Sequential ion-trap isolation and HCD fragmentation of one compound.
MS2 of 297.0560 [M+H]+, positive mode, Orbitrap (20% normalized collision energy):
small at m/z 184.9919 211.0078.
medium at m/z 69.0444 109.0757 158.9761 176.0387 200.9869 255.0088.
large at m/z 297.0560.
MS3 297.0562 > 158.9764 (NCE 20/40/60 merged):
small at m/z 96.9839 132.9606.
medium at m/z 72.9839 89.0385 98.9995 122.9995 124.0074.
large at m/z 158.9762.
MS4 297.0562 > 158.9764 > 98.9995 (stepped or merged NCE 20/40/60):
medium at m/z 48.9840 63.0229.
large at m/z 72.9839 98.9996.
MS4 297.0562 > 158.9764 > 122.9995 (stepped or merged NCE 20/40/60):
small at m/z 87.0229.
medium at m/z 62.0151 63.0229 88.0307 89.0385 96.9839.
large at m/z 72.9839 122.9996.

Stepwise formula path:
C14H15Cl2N2O+ -(C7H10N2O)-> C7H5Cl2+ -(C2HCl)-> C5H4Cl+
C14H15Cl2N2O+ -(C7H10N2O)-> C7H5Cl2+ -(ClH)-> C7H4Cl+
{"formula": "C14H14Cl2N2O", "smiles": "C=CCOC(Cn1ccnc1)c1ccc(Cl)cc1Cl", "name": "Enilconazole"}
